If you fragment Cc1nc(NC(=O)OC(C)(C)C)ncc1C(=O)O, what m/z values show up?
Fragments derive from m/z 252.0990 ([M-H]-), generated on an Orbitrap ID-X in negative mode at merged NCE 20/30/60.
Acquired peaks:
> 30 %: 41.9981 / 134.0353 / 208.1082
5–30 %: 108.0562 / 252.0981
≤ 5 %: 41.0141 / 91.0296 / 92.0136
